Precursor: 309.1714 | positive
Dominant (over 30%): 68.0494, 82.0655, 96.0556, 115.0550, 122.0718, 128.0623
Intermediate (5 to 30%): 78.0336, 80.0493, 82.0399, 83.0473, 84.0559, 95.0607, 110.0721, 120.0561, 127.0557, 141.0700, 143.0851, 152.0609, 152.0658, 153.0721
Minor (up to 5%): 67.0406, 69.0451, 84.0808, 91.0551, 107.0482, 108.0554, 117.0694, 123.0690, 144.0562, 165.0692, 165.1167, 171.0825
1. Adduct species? [M+H]+
2. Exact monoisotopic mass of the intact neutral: 308.1637
3. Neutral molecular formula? C18H20N4O
4. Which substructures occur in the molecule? secondary amine, benzene ring
5. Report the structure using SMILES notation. c1cccc2cc(OCCNC3CCc4ncnn4C3)ccc12
6. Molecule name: N-[2-(naphthalen-2-yloxy)ethyl]-5H,6H,7H,8H-[1,2,4]triazolo[1,5-a]pyridin-6-amine
7. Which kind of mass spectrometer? Bruker timsTOF Pro 2
8. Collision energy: 60 eV
9. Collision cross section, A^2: 162.3
